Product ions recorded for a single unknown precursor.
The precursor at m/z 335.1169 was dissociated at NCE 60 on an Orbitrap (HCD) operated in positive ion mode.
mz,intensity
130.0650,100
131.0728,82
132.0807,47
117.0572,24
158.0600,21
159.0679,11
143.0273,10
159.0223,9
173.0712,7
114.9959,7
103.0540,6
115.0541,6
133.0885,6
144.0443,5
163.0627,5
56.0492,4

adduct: [M+H]+
neutral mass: 334.1100
fragments: 159.0679 C10H9NO+, 159.0223 C5H7N2O2S+, 158.0600 C10H8NO+, 143.0273 C5H7N2OS+, 132.0807 C9H10N+, 131.0728 C9H9N+, 130.0650 C9H8N+, 117.0572 C8H7N+
formula: C15H18N4O3S
smiles: C1CCc2c(C(N)=O)cccc2N1S(=O)(=O)c1cnn(CC)c1
